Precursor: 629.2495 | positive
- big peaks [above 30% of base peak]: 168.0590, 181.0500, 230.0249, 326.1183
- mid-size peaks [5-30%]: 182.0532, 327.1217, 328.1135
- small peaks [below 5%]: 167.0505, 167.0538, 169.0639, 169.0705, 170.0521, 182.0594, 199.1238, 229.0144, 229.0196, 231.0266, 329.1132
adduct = [2M+Na]+
formula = C17H21NO2S
fragments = 326.1183 C17H21NNaO2S+, 230.0249 C10H9NNaO2S+, 168.0590 C7H13NaOS+
groups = benzene ring
smiles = O=S(Cc1coc(-c2ccccc2)n1)CC1CCCCC1
instrument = Bruker timsTOF Pro 2
collision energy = 60 eV
ccs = 248.3
